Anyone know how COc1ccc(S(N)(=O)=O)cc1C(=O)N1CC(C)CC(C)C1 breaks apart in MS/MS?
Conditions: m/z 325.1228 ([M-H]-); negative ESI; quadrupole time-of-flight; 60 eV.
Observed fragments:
{77.9657 62% [NO2S-] / 79.9813 32% [H2NO2S-] / 107.0380 69% / 135.0325 38% / 143.0043 57% [C5H5NO2S-] / 148.0397 31% [C8H6NO2-] / 169.9912 100% [C6H4NO3S-] / 197.9867 31% [C7H4NO4S-]}
